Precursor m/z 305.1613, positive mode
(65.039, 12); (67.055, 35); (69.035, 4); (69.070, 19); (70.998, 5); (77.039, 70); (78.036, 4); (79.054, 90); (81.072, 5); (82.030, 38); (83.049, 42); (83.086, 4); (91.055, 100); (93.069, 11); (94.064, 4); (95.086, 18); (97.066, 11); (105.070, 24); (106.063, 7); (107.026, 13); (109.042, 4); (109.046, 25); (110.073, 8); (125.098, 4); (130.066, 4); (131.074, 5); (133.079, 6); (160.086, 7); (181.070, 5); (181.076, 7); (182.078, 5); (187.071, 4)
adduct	[M+H]+
neutral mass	304.1535
candidate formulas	C7H22ClFN8O2 (+0.6 ppm), C15H20N4O3 (+1.6 ppm), C15H28O2S2 (+3.1 ppm), C13H25N2O4P (-3.8 ppm), C14H25ClN2O3 (-4.4 ppm); 20 CHNOPSFCl formulas within 10 ppm
formula	C15H20N4O3
fragments	105.070 C8H9+, 95.086 C7H11+, 91.055 C7H7+, 83.049 C5H7O+, 79.054 C6H7+, 77.039 C6H5+, 69.070 C5H9+, 67.055 C5H7+
smiles	C12OCCC1C(Nc1c(C#N)c(=O)n(C)c(=O)n1C)C2(C)C
instrument	Bruker timsTOF Pro 2
collision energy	60 eV
ccs	168.1
